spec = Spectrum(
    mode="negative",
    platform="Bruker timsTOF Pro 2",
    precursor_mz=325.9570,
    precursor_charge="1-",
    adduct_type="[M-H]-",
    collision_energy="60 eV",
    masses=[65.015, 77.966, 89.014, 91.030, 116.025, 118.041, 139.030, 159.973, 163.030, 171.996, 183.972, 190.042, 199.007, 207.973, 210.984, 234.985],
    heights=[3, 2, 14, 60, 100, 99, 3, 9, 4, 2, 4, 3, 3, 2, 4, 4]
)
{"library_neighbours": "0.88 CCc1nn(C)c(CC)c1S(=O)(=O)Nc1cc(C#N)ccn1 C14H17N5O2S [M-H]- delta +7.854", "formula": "C12H7Cl2N3O2S", "groups": "nitrile; sulfonamide; benzene ring; pyridine; aryl chloride", "name": "3,4-dichloro-N-(5-cyanopyridin-2-yl)benzene-1-sulfonamide", "smiles": "N#Cc1ccc(NS(=O)(=O)c2ccc(Cl)c(Cl)c2)nc1"}
